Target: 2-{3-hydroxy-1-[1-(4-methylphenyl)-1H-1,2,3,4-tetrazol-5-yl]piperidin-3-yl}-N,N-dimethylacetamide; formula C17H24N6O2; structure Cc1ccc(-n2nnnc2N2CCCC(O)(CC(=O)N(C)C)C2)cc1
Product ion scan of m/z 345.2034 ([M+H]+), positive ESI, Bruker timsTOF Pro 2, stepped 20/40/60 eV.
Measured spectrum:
+++, over 30%: 226.134 230.130 299.187 160.088 254.130 106.066 345.204 140.071 96.082 | ++, 5 to 30%: 226.099 133.075 147.080 212.120 185.129 77.040 146.074 174.104 198.103 79.055 152.108
CCS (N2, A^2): 181.2
